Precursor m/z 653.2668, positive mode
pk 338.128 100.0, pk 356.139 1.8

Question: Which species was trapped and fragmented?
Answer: [2M+Na]+
Question: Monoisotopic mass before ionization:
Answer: 315.1383
Question: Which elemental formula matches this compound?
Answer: C17H18FN3O2
Question: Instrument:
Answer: Bruker timsTOF Pro 2
Question: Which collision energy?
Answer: 40 eV
Question: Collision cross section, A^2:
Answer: 254.1
